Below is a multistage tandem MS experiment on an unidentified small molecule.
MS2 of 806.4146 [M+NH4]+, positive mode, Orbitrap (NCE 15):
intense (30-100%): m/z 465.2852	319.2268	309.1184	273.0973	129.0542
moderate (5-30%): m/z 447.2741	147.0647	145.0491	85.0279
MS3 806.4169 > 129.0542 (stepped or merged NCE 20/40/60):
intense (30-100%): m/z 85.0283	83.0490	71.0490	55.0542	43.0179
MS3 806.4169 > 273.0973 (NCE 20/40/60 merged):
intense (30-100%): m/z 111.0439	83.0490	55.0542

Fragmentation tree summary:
C38H64NO17+ -(C32H55NO14)-> C6H9O3+
C38H64NO17+ -(C26H47NO10)-> C12H17O7+
formula: C38H60O17
smiles: C=C1CC23CCC4C(C)(C(=O)OC5OC(CO)C(O)C(O)C5O)CCCC4(C)C2CCC1(OC1OC(CO)C(O)C(O)C1OC1OC(C)C(O)C(O)C1O)C3
name: Dulcoside A
